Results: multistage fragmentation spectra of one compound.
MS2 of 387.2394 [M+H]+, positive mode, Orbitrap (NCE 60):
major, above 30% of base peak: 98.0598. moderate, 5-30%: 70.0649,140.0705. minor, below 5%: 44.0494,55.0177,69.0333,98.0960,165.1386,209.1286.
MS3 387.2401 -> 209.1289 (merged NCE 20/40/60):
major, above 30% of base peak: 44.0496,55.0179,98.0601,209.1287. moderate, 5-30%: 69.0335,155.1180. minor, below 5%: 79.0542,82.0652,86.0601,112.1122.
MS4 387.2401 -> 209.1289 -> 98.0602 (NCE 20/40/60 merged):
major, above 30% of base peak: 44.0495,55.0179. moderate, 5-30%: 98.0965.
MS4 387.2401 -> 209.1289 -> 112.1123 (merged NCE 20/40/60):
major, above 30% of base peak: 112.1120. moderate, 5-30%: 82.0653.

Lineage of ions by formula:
C21H31N4O3+ -(C10H14N2O)-> C11H17N2O2+ -(C6H9NO)-> C5H8NO+
C21H31N4O3+ -(C10H14N2O)-> C11H17N2O2+ -(C4H3NO2)-> C7H14N+
1. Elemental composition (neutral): C21H30N4O3
2. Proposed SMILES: CN(CC1CCN(C(=O)Nc2ccccc2)CC1)C(=O)CCN1CCCC1=O
